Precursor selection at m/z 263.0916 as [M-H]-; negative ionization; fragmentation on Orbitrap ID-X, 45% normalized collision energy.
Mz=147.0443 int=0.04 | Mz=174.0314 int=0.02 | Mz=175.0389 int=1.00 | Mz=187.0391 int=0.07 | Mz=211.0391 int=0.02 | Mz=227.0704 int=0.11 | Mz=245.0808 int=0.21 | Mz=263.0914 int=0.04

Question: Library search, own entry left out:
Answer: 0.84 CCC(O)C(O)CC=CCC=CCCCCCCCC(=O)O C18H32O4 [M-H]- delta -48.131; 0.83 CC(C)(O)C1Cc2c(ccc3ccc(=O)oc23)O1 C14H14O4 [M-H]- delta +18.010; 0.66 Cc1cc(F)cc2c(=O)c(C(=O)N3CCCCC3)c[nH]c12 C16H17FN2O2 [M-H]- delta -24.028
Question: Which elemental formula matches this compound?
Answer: C14H16O5
Question: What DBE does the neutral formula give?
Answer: 7
Question: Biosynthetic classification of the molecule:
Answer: Shikimates and Phenylpropanoids; Coumarins
Question: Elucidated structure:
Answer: CC(C)(O)C(O)Cc1cc2ccc(=O)oc2cc1O
Question: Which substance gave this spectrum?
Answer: (+)-Peusedanol
Question: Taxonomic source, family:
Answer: Apiaceae
